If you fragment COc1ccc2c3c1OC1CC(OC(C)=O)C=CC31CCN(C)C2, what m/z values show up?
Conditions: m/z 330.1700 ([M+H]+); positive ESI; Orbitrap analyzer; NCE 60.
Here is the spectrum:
dominant: 198.0675 [C13H10O2+]; 213.0911 [C14H13O2+]
intermediate: 43.0177 [C2H3O+]; 44.0494 [C2H6N+]; 58.0649 [C3H8N+]; 166.0777 [C13H10+]; 170.0725 [C12H10O+]; 181.0647 [C13H9O+]; 181.1011 [C14H13+]; 182.0726 [C13H10O+]; 183.0441 [C12H7O2+]; 185.0960 [C13H13O+]
